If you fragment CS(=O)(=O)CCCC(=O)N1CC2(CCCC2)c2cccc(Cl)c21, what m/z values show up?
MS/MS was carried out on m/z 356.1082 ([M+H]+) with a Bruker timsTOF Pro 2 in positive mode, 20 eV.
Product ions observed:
208.090 = 100, 149.027 = 87, 121.032 = 19, 356.108 = 18
CCS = 177.8
